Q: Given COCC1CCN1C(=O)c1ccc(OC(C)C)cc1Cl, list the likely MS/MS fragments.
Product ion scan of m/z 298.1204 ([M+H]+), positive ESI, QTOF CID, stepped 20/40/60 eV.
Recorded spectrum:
| m/z | rel. int. | ion |
|---|---|---|
| 72.9845 | 51 |  |
| 99.0006 | 222 | C5H4Cl+ |
| 126.9954 | 112 | C6H4ClO+ |
| 154.9905 | 999 | C7H4ClO2+ |
| 197.0373 | 380 | C10H10ClO2+ |
| 298.1204 | 70 | C15H21ClNO3+ |
